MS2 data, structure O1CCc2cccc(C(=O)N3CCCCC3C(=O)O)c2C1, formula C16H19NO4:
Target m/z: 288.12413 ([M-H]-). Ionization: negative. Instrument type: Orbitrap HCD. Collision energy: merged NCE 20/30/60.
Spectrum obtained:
LARGE (over 30%): 288.12372
MEDIUM (5 to 30%): 110.06069, 212.10782, 214.12306, 226.12321, 242.11800, 244.13364
SMALL (up to 5%): 121.02896, 131.04971, 133.06543, 188.10742
